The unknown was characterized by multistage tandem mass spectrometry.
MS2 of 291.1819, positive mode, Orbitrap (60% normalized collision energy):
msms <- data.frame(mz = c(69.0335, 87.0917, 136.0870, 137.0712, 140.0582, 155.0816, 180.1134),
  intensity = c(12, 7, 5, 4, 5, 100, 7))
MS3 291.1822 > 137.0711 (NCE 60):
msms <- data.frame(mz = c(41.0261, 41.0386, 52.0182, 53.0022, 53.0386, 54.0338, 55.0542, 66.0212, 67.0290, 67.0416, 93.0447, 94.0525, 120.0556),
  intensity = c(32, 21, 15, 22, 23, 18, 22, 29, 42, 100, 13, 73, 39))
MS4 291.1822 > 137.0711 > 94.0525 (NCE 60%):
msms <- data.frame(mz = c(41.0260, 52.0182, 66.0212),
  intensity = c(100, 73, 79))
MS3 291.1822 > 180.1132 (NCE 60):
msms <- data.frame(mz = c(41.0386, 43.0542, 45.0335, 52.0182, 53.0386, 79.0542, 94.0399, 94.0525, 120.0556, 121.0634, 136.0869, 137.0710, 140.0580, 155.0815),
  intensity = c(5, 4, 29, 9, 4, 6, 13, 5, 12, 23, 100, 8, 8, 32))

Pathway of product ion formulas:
C15H23N4O2+ -(C8H14N2O)-> C7H9N2O+ -(C2H3O)-> C5H6N2+
C15H23N4O2+ -(C6H9NO)-> C9H14N3O+
{"adduct": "[M+H]+", "formula": "C15H22N4O2", "smiles": "CC(C)c1cc(C(=O)N2CCN(C(=O)C3CC3)CC2)n[nH]1"}
